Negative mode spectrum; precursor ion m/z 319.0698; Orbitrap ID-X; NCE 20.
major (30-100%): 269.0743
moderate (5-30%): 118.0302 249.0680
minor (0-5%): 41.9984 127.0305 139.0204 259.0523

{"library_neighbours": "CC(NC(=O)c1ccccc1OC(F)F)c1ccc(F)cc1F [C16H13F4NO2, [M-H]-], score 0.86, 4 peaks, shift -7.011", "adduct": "[M-H]-", "formula": "C16H11F3N2O2", "fragments": "269.0743 C15H10FN2O2-; 249.0680 C15H9N2O2-; 118.0302 C7H4NO-", "groups": "amide; nitrile; benzene ring; aryl fluoride", "smiles": "N#Cc1ccc(CNC(=O)c2ccccc2OC(F)F)c(F)c1"}
